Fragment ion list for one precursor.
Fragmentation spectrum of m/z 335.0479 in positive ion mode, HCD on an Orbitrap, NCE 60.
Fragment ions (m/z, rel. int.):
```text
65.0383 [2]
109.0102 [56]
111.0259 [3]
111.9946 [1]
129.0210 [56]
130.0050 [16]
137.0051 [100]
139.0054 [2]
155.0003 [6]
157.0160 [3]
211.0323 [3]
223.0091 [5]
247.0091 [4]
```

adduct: [M+H]+
precursor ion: C13H12ClN6OS+
formula: C13H11ClN6OS
smiles: O=C(CC(c1ccsc1)n1cnnn1)Nc1ccc(Cl)cn1
